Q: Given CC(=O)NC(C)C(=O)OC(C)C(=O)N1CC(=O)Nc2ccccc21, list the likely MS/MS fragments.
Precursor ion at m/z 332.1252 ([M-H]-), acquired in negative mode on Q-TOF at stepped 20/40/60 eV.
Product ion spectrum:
147.057 100 C8H7N2O-
117.046 66 C7H5N2-
88.041 57 C3H6NO2-
130.051 51 C5H8NO3-
219.078 49 C11H11N2O3-
133.041 35 C7H5N2O-
201.067 30 C11H9N2O2-
145.041 29 C8H5N2O-
